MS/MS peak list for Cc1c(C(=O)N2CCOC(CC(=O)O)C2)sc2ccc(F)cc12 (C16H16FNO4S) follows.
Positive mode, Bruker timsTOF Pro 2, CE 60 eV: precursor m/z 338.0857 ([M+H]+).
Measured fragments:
[195.009,2]
[193.012,40] [C10H6FOS+]
[167.014,6]
[165.017,100] [C9H6FS+]
[145.011,22] [C9H5S+]
[139.002,2]
[133.045,8]
[121.045,12]
[101.039,6]
[68.980,5]
CCS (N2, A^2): 173.5
